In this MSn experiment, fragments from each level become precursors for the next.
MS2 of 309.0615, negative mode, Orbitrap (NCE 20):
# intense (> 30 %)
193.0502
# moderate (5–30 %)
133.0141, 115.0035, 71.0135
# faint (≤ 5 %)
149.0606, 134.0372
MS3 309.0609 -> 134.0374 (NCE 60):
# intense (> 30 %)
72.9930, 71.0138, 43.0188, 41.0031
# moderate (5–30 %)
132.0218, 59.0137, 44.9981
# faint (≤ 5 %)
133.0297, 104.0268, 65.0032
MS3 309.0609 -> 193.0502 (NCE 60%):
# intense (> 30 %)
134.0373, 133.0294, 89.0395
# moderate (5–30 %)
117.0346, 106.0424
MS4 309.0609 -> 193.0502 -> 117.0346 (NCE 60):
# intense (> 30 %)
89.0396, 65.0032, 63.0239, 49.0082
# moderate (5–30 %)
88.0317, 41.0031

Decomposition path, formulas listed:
C14H13O8- -(C6H7O6)-> C8H6O2-
C14H13O8- -(C4H4O4)-> C10H9O4- -(C2H4O3)-> C8H5O-
Determine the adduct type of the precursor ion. [M-H]-. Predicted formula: C14H14O8. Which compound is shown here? feruloyl malate. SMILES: COc1cc(C=CC(=O)OC(CC(=O)O)C(=O)O)ccc1O. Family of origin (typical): Fabaceae.
